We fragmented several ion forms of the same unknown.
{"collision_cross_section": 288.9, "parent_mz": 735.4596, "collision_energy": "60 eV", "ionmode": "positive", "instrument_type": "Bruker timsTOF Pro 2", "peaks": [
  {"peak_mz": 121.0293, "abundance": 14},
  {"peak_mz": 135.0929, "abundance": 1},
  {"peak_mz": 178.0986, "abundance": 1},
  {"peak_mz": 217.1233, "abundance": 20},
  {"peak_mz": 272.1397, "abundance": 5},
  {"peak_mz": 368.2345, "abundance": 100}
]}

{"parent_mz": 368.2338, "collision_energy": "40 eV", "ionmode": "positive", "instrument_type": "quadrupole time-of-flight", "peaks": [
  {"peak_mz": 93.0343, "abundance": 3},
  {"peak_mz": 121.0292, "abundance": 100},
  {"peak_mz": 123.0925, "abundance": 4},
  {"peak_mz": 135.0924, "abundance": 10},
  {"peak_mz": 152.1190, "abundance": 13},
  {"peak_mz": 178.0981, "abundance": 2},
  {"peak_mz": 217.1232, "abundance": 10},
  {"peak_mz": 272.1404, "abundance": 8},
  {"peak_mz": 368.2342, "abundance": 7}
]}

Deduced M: 367.2262 from 735.4596 as [2M+H]+; 367.2265 from 368.2338 as [M+H]+.
{"formula": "C22H29N3O2", "fragments": "from the [M+H]+ precursor, 272.1404 C15H18N3O2+; 217.1232 C14H17O2+; 152.1190 C8H14N3+; 135.0924 C8H11N2+; 121.0292 C7H5O2+", "smiles": "Cn1cc(C2CCN(C(=O)c3ccc(OCC4CCCCC4)cc3)C2)cn1", "name": "4-{1-[4-(cyclohexylmethoxy)benzoyl]pyrrolidin-3-yl}-1-methyl-1H-pyrazole"}
